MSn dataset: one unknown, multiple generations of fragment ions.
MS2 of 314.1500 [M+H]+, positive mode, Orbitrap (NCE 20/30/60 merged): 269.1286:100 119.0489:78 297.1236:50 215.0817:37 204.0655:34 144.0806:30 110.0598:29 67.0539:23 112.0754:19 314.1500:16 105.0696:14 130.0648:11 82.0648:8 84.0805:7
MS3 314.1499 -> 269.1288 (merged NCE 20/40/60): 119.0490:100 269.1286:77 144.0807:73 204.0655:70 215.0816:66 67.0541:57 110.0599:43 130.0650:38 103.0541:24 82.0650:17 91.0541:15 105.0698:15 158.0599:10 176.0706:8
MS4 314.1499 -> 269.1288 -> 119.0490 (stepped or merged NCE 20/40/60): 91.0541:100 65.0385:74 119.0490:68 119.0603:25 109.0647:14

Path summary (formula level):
C17H20N3O3+ -(CH3NO)-> C16H17N2O2+
Top-ranked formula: C17H19N3O3
Structure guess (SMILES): C(N)(=O)C1CCN(C(=O)c2cc(-c3ccc(C)cc3)on2)CC1
